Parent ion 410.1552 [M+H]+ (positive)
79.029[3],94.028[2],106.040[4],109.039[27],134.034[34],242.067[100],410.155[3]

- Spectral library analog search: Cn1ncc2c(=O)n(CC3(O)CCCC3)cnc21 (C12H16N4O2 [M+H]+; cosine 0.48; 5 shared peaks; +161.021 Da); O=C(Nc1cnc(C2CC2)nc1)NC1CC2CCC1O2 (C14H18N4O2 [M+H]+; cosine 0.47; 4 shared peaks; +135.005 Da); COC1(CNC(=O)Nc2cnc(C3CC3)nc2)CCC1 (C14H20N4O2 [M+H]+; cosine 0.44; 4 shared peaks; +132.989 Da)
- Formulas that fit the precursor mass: C16H25F2N3O5S (-0.9 ppm), C17H18F3N7O2 (+1.3 ppm), C13H23F4N3O7 (+1.7 ppm), C17H26F2NO6P (+3.3 ppm); 74 CHNOPSFCl formulas within 5 ppm
- Which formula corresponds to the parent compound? C17H18F3N7O2
- Fragmentation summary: 242.067 C11H8N5O2+; 134.034 C6H4N3O+; 109.039 C5H5N2O+; 106.040 C5H4N3+
- What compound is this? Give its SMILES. Cc1c(C(=O)N2CCN(CC(F)(F)F)CC2)cnn1-c1nn2cccc2c(=O)[nH]1
- MS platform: Orbitrap ID-X
- Collision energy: stepped or merged NCE 20/30/60
